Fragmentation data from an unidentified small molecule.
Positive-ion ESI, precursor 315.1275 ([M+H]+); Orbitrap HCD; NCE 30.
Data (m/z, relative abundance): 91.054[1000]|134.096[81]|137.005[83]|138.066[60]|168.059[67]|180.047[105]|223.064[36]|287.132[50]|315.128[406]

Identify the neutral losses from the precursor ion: CO (carbon monoxide) to 287.132, C7H8 (toluene) to 223.064
Predicted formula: C16H18N4OS
Assigned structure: O=C1CN(c2nnc(C3CC3)s2)CCN1Cc1ccccc1
